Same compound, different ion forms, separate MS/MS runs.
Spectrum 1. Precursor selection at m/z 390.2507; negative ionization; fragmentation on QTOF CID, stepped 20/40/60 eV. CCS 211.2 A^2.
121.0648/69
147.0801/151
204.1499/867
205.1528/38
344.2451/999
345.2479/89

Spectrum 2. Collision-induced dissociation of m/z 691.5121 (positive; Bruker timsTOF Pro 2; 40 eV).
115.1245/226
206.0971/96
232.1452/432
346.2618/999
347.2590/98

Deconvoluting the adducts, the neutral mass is 345.2525 from 390.2507 as [M+HCOO]-; 345.2524 from 691.5121 as [2M+H]+.
FORMULA: C19H31N5O
FRAGMENTS: from the [M+HCOO]- precursor, 344.2451 C19H30N5O-, 204.1499 C12H18N3-
SMILES: Cc1cc(NC(=O)NCC2CCCNC2)cnc1N1CCCCC1C
